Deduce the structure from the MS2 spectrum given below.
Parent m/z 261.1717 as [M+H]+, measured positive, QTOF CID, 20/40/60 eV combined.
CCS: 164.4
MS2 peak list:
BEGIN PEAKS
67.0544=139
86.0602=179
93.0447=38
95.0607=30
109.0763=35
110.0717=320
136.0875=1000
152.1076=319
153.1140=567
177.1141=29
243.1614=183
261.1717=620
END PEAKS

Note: [M+H]+ assumed; M = 261.1717 - 1.0073 = 260.1644 Da.
Got 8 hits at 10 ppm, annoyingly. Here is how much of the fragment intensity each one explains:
C11H21FN4O2 -1.7 ppm, 56%
C14H20N4O +2.7 ppm, 100%
C12H25N2O2P -3.6 ppm, 25%
C7H17FN10 +8.7 ppm, 76%
m/z 243.1614 cannot arise from C7H17FN10, but from C14H20N4O it is readily C14H19N4+.
Formula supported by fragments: C14H20N4O, +2.7 ppm, RDBE 7.
The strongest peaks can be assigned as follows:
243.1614 C14H19N4+, loss of water (H2O)
153.1140 C7H13N4+, loss of C7H8O
152.1076 C9H14NO+, loss of C5H7N3
136.0875 C7H10N3+, loss of C7H11NO
110.0717 C5H8N3+, loss of C9H13NO
109.0763 C6H9N2+, loss of C8H12N2O
93.0447 C5H5N2+, loss of C9H16N2O
86.0602 C4H8NO+, loss of C10H13N3
67.0544 C5H7+, loss of C9H14N4O
The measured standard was 2-(cyclopent-2-en-1-yl)-N-{2-[(6-methylpyridazin-3-yl)amino]ethyl}acetamide (C14H20N4O), SMILES C(C(=O)NCCNc1ccc(C)nn1)C1C=CCC1.
